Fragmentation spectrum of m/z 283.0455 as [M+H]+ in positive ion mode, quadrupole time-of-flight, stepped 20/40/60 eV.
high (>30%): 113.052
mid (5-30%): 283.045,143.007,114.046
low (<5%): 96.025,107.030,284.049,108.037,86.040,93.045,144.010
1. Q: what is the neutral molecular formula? C13H9ClF2N2O
2. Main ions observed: 96.025 C5H3FN+
3. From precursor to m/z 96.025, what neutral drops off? C8H7ClFNO
4. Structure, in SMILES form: O=C(Cc1c(F)cccc1Cl)Nc1ccncc1F
